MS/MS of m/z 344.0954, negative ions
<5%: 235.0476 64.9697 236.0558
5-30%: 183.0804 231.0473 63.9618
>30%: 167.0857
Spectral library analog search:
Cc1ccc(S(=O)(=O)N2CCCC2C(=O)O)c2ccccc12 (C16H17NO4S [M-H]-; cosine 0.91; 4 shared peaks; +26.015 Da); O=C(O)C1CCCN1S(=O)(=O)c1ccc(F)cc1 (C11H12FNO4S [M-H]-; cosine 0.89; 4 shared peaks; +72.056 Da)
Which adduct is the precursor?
[M-H]-
Candidate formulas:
C19H12FN5O (+0.3 ppm), C12H22Cl2FN3O3 (+1.3 ppm), C18H19NO4S (-2.3 ppm), C9H18F3N7S2 (+2.8 ppm); 40 CHNOPSFCl formulas within 5 ppm
What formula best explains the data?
C18H19NO4S
Product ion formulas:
231.0473 C13H11O2S-, 167.0857 C13H11-, 63.9618 O2S-
Rings/DBs:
10
Substance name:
((4'-methyl-[1,1'-biphenyl]-4-yl)sulfonyl)proline
Deduced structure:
Cc1ccc(-c2ccc(S(=O)(=O)N3CCCC3C(=O)O)cc2)cc1
Which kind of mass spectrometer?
Orbitrap ID-X
Collision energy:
NCE 60%
